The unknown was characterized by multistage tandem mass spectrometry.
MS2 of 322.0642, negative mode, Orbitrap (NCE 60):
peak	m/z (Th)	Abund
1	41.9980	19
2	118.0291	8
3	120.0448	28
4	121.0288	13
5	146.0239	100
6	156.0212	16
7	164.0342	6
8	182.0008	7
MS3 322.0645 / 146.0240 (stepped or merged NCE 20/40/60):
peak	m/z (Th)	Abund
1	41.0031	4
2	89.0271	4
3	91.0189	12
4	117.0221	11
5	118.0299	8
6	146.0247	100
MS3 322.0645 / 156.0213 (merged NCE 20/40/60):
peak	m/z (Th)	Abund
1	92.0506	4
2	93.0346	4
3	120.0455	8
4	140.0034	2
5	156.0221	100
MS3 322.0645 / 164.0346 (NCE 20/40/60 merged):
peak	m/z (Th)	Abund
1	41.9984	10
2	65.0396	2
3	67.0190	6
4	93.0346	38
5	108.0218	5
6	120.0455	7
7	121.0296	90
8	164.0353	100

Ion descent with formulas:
C16H14ClFNO3-, minus C8H10ClFO gives C8H4NO2-
C16H14ClFNO3-, minus C9H7FO2 gives C7H7ClNO-
C16H14ClFNO3-, minus C8H8ClF gives C8H6NO3-
adduct	[M-H]-
formula	C16H15ClFNO3
smiles	O=C(NCc1ccc(Cl)c(O)c1)OCCc1ccc(F)cc1
name	4-FLUOROPHENETHYL 4-CHLORO-3-HYDROXYBENZYLCARBAMATE
